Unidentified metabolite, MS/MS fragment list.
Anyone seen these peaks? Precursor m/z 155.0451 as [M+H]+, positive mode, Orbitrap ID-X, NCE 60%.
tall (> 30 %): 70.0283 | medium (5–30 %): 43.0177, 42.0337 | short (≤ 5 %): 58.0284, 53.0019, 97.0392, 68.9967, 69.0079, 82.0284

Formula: C6H6N2O3
Smiles: c1nccc(=O)n1CC(=O)O
